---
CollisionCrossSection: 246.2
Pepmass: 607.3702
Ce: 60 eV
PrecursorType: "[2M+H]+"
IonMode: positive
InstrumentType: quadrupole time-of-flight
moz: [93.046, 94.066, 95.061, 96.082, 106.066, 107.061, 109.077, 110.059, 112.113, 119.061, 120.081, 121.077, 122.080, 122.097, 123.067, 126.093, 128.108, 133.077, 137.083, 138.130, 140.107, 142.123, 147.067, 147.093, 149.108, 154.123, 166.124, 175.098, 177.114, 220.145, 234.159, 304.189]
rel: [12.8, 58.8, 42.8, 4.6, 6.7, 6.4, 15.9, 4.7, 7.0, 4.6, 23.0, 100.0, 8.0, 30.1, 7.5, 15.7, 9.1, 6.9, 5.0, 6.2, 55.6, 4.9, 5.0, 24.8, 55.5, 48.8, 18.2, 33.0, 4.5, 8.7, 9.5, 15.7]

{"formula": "C14H21N7O", "rdbe": "8", "groups": "tertiary amine, piperidine, morpholine", "smiles": "CC1CN(C2CCN(c3ccc4nnnn4n3)CC2)CCO1", "name": "2-methyl-4-(1-{[1,2,3,4]tetrazolo[1,5-b]pyridazin-6-yl}piperidin-4-yl)morpholine"}
